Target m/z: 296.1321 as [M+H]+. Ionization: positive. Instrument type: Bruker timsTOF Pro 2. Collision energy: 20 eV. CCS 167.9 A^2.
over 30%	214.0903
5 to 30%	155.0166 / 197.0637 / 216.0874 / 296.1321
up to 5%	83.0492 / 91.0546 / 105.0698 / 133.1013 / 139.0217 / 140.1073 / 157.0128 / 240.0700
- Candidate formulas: C13H15F2N5O (+1.2 ppm), C15H21NO3S (+2.1 ppm), C12H19F2NO5 (+5.7 ppm), C13H18FN5S (-6.3 ppm); 20 CHNOPSFCl formulas within 10 ppm
- What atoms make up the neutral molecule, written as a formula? C15H21NO3S
- Annotated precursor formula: C15H22NO3S+
- Formula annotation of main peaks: 214.0903 C10H16NO2S+, 197.0637 C10H13O2S+, 155.0166 C7H7O2S+, 91.0546 C7H7+
- Suggested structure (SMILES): O=S(=O)(CC(C)NC(=O)CC1CC1)c1ccc(C)cc1
